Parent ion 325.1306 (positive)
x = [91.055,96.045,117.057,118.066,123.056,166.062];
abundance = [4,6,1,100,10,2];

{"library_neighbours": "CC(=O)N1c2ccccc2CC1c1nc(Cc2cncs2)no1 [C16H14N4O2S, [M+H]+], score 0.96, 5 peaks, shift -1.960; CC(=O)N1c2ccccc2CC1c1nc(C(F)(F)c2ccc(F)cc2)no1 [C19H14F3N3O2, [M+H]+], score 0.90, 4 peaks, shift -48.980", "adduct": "[M+H]+", "formula": "C17H16N4O3", "fragments": "118.066 C8H8N+, 96.045 C5H6NO+, 91.055 C7H7+", "smiles": "CC(=O)N1c2ccccc2CC1c1nc(Cc2cnc(C)o2)no1", "instrument": "Bruker timsTOF Pro 2", "collision_energy": "40 eV", "ccs": "180.0"}
